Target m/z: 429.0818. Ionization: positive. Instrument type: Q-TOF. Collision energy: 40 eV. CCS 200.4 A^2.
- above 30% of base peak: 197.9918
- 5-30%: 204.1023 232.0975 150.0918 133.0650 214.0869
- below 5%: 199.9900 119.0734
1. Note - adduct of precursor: [M+H]+
2. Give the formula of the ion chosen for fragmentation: C21H22BrN2O3+
3. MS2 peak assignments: 232.0975 C13H14NO3+; 204.1023 C12H14NO2+; 197.9918 C8H9BrN+; 150.0918 C9H12NO+; 133.0650 C9H9O+
4. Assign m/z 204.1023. C12H14NO2+
5. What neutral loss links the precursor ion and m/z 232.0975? C8H8BrN
6. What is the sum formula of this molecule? C21H21BrN2O3
7. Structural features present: amide, lactam, phenol, benzene ring, aryl bromide
8. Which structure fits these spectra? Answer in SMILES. Cc1cc(N2CC(C(=O)N3CCc4ccc(O)cc4C3)CC2=O)ccc1Br
